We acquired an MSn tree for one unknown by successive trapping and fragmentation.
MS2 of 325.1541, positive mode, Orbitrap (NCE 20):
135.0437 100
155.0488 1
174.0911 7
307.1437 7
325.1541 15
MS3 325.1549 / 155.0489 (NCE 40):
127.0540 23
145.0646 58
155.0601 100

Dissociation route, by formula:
C19H21N2O3+, minus C8H14N2O2 gives C11H7O+
Ion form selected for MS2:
[M+H]+
State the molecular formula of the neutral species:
C19H20N2O3
What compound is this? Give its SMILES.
COc1ccccc1C(=O)NC1CCN(c2ccc(C)cc2)C1=O
